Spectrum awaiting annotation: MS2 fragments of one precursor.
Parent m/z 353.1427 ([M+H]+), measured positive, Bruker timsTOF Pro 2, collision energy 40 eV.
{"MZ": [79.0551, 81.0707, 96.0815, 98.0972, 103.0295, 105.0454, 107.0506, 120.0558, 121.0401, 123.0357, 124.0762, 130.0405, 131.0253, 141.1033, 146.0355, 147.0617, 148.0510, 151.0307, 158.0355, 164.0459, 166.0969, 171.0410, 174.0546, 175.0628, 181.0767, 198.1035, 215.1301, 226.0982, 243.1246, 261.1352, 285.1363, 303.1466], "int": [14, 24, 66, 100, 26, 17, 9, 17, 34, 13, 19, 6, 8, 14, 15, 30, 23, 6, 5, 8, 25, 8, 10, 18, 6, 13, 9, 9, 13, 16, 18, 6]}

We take [M+H]+, so the intact neutral weighs 353.1427 - 1.0073 = 352.1354 Da.
Note: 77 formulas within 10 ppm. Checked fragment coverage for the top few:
C18H22ClFN2O2 +0.1 ppm, 98%
C17H22FN2O3P +0.6 ppm, 98%
C16H18F2N4O3 +2.1 ppm, 100%
C16H21FN4O2S -4.3 ppm, 99%
C10H19F2N8O2P +5.0 ppm, 98%
Parsimony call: C16H18F2N4O3 (+2.1 ppm, RDBE 9) beats C16H21FN4O2S, which covers the fragments equally but needs more heteroatom kinds.
Peak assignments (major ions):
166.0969 C8H12N3O+, loss of C8H7F2NO2
148.0510 C7H6N3O+, loss of C9H13F2NO2
124.0762 C7H10NO+, loss of C9H9F2N3O2
120.0558 C6H6N3+, loss of C10H13F2NO3
98.0972 C6H12N+, loss of C10H7F2N3O3
96.0815 C6H10N+, loss of C10H9F2N3O3
81.0707 C6H9+, loss of C10H10F2N4O3
Annotation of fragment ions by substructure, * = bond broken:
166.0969 *NC(c1nc(*)no1)C1CCCC1
148.0510 *c1cc(-c2noc(*)n2)ccn1
124.0762 *C(=O)NC(*)C1CCCC1
98.0972 *NC(*)C1CCCC1
Identity: N-[cyclopentyl({3-[2-(difluoromethoxy)pyridin-4-yl]-1,2,4-oxadiazol-5-yl})methyl]acetamide, C16H18F2N4O3, structure CC(=O)NC(c1nc(-c2ccnc(OC(F)F)c2)no1)C1CCCC1.
